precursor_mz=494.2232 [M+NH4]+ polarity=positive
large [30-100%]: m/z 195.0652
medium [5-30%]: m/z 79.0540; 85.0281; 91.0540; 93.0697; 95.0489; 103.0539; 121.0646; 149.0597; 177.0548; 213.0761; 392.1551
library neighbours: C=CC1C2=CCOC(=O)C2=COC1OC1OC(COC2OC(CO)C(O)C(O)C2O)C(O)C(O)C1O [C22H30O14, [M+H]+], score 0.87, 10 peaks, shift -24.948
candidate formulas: C21H32O12 (0.0 ppm), C24H33N2O4PS (-1.0 ppm), C17H32Cl2F6N4 (-3.0 ppm), C22H40Cl2F2S2 (-4.8 ppm); 138 CHNOPSFCl formulas within 5 ppm
formula: C21H32O12
fragments: 213.0761 C10H13O5+; 195.0652 C10H11O4+; 121.0646 C8H9O+; 93.0697 C7H9+; 91.0540 C7H7+
class: Carbohydrates and carbohydrate conjugates
smiles: CC(C)CC(=O)OC1OC=C(COC2OC(CO)C(O)C(O)C2O)C2C3OC3C(O)(CO)C12
name: Kanokoside A
main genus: Valeriana
instrument: Orbitrap ID-X
collision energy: NCE 15/20/60 merged
